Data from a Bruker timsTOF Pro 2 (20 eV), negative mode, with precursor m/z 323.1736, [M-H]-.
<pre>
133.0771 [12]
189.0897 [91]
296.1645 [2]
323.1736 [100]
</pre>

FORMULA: C16H20N8
NAME: 1-{6-[2-(1H-imidazol-2-yl)piperidin-1-yl]pyrimidin-4-yl}-3-methyl-1H-pyrazol-5-amine
SMILES: c1c[nH]c(C2CCCCN2c2cc(-n3nc(C)cc3N)ncn2)n1
